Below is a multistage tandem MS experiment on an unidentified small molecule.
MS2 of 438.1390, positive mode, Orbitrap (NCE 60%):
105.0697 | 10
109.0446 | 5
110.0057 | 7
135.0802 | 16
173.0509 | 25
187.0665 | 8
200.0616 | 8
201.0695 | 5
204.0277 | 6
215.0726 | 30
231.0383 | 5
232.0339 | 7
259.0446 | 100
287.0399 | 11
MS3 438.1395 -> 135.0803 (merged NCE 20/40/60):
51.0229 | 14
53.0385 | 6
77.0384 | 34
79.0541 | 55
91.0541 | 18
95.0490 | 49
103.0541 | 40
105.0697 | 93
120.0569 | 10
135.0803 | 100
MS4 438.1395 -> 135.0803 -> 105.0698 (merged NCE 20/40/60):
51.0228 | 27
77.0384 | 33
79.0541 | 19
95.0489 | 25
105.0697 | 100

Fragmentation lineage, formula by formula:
C22H21FN5O2S+ -(C13H10FN5OS)-> C9H11O+ -(CH2O)-> C8H9+
Ion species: [M+H]+. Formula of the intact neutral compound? C22H20FN5O2S. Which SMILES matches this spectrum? COc1ccccc1CCNC(=O)CSc1nnc2ccc(-c3ccc(F)cc3)nn12.
